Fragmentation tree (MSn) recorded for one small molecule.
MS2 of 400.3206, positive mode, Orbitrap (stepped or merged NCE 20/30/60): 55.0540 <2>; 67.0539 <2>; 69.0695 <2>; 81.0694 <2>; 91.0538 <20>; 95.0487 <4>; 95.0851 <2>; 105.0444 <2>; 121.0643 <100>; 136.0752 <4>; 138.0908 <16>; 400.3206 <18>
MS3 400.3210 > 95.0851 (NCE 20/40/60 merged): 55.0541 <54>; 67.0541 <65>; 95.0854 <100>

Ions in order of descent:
C26H42NO2+ -(C19H31NO2)-> C7H11+
- Adduct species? [M+H]+
- Elemental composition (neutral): C26H41NO2
- So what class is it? Benzenoids / Phenol ethers
- Connectivity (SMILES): CCCCCC=CCC=CCCCCCCCC(=O)NCc1cccc(OC)c1
- Identify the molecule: (9Z,12Z)-N-(3-Methoxybenzyl)Octadeca-9,12-Dienamide
- Isolated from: Lepidium meyenii
